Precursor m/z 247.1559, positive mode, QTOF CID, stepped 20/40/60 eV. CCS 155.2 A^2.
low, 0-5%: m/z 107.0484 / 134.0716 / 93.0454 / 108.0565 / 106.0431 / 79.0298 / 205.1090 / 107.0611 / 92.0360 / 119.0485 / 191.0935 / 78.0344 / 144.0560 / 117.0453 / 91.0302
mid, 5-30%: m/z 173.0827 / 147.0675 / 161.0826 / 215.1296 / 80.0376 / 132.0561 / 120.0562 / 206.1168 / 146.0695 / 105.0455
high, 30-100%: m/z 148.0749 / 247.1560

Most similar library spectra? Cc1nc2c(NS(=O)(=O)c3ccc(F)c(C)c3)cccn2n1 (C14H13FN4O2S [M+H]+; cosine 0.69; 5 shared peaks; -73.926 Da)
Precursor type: [M+H]+
Which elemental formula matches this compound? C13H18N4O
Note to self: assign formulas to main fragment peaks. 215.1296 C12H15N4+; 173.0827 C9H9N4+; 161.0826 C8H9N4+; 147.0675 C7H7N4+; 132.0561 C7H6N3+
Proposed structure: C=CCN(CCOC)c1nccn2nc(C)cc12
Name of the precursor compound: N-(2-methoxyethyl)-2-methyl-N-(prop-2-en-1-yl)pyrazolo[1,5-a]pyrazin-4-amine
